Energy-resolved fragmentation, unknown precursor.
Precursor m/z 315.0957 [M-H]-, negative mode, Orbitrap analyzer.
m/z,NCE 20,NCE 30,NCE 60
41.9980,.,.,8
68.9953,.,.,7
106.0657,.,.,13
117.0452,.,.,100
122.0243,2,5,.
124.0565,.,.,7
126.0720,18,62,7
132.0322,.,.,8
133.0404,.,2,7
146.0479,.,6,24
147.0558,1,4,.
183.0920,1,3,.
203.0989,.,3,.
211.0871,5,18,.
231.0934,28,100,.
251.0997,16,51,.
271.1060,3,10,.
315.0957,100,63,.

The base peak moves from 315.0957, C14H14F3N2O3-, at the lowest energy to 117.0452, C7H5N2-, at the highest.
{"fragments": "271.1060 C13H14F3N2O-, 251.0997 C13H13F2N2O-, 231.0934 C13H12FN2O-, 211.0871 C13H11N2O-, 146.0479 C8H6N2O-, 126.0720 C7H9FN-, 117.0452 C7H5N2-, 106.0657 C7H8N-", "formula": "C14H15F3N2O3", "smiles": "CC1(C)C(C(F)(F)F)CCN1C(=O)c1ccnc(C(=O)O)c1"}
